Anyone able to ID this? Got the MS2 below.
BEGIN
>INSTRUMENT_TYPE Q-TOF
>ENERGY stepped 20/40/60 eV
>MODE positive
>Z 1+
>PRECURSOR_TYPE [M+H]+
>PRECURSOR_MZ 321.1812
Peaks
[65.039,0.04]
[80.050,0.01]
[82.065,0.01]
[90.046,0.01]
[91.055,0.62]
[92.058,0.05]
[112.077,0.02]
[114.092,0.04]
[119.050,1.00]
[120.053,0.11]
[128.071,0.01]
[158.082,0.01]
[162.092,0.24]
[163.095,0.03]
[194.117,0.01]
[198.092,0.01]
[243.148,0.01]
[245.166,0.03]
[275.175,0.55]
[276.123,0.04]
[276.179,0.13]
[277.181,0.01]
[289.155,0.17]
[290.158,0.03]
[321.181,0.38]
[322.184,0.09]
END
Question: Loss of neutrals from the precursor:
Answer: CH2O2 (formic acid (or H2O + CO)) to 275.175
Question: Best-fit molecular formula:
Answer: C17H24N2O4
Question: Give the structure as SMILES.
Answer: c1cc(CN2CCCC2(COC)C(=O)O)cc(C(=O)N(C)C)c1
